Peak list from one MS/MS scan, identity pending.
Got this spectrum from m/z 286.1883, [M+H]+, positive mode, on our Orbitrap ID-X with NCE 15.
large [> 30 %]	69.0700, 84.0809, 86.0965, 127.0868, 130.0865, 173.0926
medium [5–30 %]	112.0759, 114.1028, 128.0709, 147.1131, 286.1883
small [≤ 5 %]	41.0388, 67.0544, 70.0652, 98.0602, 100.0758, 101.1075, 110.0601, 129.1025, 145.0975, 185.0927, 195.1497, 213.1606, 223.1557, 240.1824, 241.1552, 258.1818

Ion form [M+H]+; neutral M computed as 286.1883 - 1.0073 = 285.1810.
Mass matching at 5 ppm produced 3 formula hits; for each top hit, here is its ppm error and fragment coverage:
C9H24FN5O4 -0.7 ppm, 20%
C12H23N5O3 +3.3 ppm, 100%
C10H25F2N5S +4.0 ppm, 72%
m/z 127.0868 cannot arise from C10H25F2N5S, but from C12H23N5O3 it is readily C6H11N2O+.
best_formula=C12H23N5O3 ppm_error=+3.3 rdbe=4
Key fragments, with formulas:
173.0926 C7H13N2O3+, loss of C5H11N3
127.0868 C6H11N2O+, loss of C6H13N3O2
86.0965 C5H12N+, loss of C7H12N4O3
84.0809 C5H10N+, loss of C7H14N4O3
69.0700 C5H9+, loss of C7H15N5O3
Parts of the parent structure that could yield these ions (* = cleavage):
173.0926 *C(=O)NCCCCC(N)C(=O)O
86.0965 *CCCCC(*)N
84.0809 *CCCCC(*)N
The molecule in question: DiZPK (C12H23N5O3), SMILES CC1(CCCNC(=O)NCCCCC(N)C(=O)O)N=N1.
